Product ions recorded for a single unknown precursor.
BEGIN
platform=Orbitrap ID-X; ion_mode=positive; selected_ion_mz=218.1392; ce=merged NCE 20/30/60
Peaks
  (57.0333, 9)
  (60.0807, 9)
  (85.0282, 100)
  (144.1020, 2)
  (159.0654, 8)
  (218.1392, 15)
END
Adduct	[M]+
Formula	C10H20NO4+
Class	Fatty acid esters
Np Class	Fatty acids; Fatty esters; Fatty acyl carnitines
Smiles	CCC(=O)OC(CC(=O)O)C[N+](C)(C)C
Name	Propionyl-L-Carnitine
